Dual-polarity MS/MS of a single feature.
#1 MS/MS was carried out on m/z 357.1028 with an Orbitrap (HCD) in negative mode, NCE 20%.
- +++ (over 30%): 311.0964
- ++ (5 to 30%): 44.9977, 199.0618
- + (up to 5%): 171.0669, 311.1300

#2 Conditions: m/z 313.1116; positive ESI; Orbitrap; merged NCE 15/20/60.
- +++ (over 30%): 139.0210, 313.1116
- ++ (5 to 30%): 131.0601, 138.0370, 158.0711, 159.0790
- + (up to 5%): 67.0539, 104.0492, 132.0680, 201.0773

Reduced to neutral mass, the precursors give 312.1046 from 357.1028 as [M+HCOO]-, 312.1043 from 313.1116 as [M+H]+.
1. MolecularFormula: C16H16N4OS
2. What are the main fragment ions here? from the [M+H]+ precursor, 201.0773 C10H9N4O+, 159.0790 C9H9N3+, 158.0711 C9H8N3+, 139.0210 C7H7OS+, 138.0370 C7H8NS+
3. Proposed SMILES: Cc1cc(C(=O)NCc2ccc(-n3ccnc3)nc2)sc1C
